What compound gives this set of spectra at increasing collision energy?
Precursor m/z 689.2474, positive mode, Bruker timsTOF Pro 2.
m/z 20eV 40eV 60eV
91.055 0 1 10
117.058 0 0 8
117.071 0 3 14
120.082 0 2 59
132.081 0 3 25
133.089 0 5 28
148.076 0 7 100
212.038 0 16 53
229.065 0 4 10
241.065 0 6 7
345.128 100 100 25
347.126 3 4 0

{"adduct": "[2M+H]+", "fragments": "212.038 C9H10NO3S+, 148.076 C9H10NO+, 133.089 C9H11N+, 132.081 C9H10N+, 120.082 C8H10N+, 117.071 C9H9+, 91.055 C7H7+", "formula": "C18H20N2O3S", "smiles": "c1cccc2c1C(CNS(=O)(=O)c1ccc(C(=O)N(C)C)cc1)C2"}
